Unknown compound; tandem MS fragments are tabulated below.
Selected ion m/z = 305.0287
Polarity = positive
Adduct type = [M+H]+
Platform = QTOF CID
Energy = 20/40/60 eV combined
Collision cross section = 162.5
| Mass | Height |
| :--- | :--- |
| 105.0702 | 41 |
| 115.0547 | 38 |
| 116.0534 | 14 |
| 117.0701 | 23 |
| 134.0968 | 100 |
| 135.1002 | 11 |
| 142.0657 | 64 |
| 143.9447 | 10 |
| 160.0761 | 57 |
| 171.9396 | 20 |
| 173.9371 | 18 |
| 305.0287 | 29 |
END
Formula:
C14H13BrN2O
Annotated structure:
O=C(c1cc(Br)c[nH]1)N1CCc2ccccc2C1
